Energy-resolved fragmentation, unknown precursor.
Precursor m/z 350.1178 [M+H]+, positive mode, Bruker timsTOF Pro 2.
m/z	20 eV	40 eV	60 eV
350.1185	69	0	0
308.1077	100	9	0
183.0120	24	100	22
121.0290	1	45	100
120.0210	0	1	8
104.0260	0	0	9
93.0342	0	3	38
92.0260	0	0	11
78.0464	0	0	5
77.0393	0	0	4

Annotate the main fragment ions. 308.1077 C14H18N3O3S+; 183.0120 C8H7O3S+; 93.0342 C6H5O+
State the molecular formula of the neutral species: C16H19N3O4S
Identify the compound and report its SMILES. Cc1nc(C2CCCN(C(=O)c3ccc(S(C)(=O)=O)cc3)C2)no1
Best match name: 1-(4-methanesulfonylbenzoyl)-3-(5-methyl-1,2,4-oxadiazol-3-yl)piperidine
